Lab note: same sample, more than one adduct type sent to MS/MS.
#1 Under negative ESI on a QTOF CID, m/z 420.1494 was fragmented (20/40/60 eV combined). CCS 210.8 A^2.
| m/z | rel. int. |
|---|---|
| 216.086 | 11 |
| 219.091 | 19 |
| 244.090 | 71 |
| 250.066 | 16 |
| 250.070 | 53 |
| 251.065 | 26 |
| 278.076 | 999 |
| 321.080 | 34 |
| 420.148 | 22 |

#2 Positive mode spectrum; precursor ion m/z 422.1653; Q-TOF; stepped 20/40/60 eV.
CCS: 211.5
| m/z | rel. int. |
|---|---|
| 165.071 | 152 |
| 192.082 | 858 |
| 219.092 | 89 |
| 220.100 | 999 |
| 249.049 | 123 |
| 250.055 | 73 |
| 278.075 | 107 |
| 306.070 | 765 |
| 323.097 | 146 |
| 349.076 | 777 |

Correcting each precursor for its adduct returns 421.1567 from 420.1494 as [M-H]-; 421.1580 from 422.1653 as [M+H]+.
FORMULA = C22H23N5O2S
FRAGMENTS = from the [M-H]- precursor, 321.080 C17H13N4OS-, 278.076 C16H12N3S-
SMILES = CC(C)(C)NC(=O)NC(=O)CSc1nnc(-c2ccccc2)c(-c2ccccc2)n1
